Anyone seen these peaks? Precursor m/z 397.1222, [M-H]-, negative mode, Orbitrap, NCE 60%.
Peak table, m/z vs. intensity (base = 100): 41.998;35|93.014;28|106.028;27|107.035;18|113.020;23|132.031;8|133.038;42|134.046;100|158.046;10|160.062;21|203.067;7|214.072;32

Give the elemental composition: C19H16F2N6O2. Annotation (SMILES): O=C(NCCn1ncc2c(NCc3ccco3)ncnc21)c1ccc(F)cc1F.
